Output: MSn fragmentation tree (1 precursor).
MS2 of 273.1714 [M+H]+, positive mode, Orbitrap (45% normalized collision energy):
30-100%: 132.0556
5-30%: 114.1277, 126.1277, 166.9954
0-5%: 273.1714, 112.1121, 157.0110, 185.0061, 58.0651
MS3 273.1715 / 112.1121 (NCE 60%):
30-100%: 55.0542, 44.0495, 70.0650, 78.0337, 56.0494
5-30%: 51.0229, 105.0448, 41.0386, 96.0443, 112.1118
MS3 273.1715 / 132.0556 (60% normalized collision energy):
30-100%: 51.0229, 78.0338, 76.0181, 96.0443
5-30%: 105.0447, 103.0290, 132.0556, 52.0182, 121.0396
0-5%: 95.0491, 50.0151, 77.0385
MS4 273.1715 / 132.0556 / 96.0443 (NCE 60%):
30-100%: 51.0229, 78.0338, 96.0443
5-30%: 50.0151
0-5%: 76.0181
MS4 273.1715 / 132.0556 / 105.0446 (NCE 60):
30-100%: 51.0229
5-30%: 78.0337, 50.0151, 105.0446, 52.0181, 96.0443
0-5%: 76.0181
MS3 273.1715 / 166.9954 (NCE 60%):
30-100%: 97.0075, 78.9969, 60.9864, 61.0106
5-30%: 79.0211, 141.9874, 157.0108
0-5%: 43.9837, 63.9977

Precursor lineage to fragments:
C15H21N4O+, minus C8H7N3O gives C7H14N+
C15H21N4O+, minus C8H15NO gives C7H6N3+, minus CHN gives C6H5N2+
FORMULA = C15H20N4O
SMILES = O=C(Cn1ncc2cccnc21)N1CCCCCCC1
